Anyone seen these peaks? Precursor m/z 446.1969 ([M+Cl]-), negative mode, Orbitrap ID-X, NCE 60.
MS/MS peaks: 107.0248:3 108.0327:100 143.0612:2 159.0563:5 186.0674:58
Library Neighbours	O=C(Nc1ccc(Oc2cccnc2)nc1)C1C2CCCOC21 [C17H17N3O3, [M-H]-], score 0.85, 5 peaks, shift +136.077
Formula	C22H29N5O3
Precursor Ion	C22H29ClN5O3-
Fragments	186.0674 C10H8N3O-, 159.0563 C9H7N2O-
Smiles	CCC(CC)C(=O)N1CCC(NC(=O)Nc2ccc(Oc3cccnc3)nc2)CC1
